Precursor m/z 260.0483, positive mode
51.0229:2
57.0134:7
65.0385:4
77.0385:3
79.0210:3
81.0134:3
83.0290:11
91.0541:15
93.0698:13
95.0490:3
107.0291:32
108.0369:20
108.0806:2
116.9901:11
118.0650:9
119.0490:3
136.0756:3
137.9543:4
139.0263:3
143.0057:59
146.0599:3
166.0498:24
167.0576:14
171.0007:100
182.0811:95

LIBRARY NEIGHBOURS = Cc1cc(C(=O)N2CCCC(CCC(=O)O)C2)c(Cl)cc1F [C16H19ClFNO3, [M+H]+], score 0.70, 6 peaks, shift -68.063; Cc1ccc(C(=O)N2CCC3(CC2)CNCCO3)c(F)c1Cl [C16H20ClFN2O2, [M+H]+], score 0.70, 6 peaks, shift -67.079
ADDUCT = [M+H]+
NEUTRAL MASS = 259.0411
CANDIDATE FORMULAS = C9H13ClF3NS (+0.4 ppm), C11H11ClFNO3 (-0.5 ppm), C10H3F2N7 (-3.0 ppm), C14H10ClNO2 (+3.9 ppm); 16 CHNOPSFCl formulas within 5 ppm
FORMULA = C11H11ClFNO3
SMILES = c1c(F)c(C)cc(C(=O)NC(C)C(=O)O)c1Cl
INSTRUMENT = Orbitrap ID-X, MSn scans merged into one pseudo-MS2
COLLISION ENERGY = NCE 15/20/40/60 merged
